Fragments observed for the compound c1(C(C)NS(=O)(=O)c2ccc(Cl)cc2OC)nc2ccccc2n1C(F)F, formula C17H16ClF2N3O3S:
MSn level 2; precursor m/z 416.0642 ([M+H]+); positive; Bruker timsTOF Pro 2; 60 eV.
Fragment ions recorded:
strong (>30%): 145.0766
medium (5-30%): 195.0734 [C10H9F2N2+] 119.0610 111.0002 92.0503 169.0577 [C8H7F2N2+]
weak (<5%): 77.0395 175.0673 157.0057 144.0689 125.9872
Ion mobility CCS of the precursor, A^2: 190.1
